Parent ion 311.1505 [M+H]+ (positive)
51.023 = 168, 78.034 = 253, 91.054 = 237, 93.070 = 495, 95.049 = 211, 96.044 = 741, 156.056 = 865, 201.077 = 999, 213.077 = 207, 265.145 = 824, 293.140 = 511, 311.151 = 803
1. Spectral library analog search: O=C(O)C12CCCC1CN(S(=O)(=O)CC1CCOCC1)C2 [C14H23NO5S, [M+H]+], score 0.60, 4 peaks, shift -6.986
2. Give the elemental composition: C17H18N4O2
3. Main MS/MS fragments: 265.145 C16H17N4+, 201.077 C10H9N4O+, 156.056 C9H6N3+
4. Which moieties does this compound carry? amide, alcohol, pyridine, pyrrolidine, pyrimidine
5. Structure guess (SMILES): O=C(c1ccnc(-c2ccccn2)n1)N1CCC2CCC(O)C21
6. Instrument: Orbitrap ID-X, MSn scans merged into one pseudo-MS2
7. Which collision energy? stepped or merged NCE 20/30/40/60
